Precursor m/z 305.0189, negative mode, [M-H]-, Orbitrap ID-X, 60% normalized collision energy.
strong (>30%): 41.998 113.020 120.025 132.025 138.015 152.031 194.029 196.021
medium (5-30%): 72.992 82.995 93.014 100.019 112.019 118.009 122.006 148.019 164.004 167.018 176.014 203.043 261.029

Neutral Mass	306.0275
Precursor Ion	C14H7F2N2O2S-
Formula	C14H8F2N2O2S
Groups	amide, benzene ring, thiophene, aryl fluoride
Smiles	c1c(F)cc(F)cc1C(=O)Nc1cc(-c2cccs2)no1
Name	3,5-DIFLUORO-N-[3-(THIOPHEN-2-YL)-1,2-OXAZOL-5-YL]BENZAMIDE
